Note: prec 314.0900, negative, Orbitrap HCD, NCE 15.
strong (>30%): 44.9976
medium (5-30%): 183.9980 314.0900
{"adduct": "[M+HCOO]-", "neutral_mass": "269.0924", "candidate_formulas": "C8H14F3N5S (-1.5 ppm), C13H11N5O2 (+1.9 ppm), C10H12FN5O3 (-2.3 ppm), C13H19NOS2 (+3.7 ppm), C11H16N3O3P (-4.2 ppm); 10 CHNOPSFCl formulas within 5 ppm", "formula": "C10H12FN5O3", "smiles": "Nc1ncnc2c1ncn2C1OC(CO)C(O)C1F"}
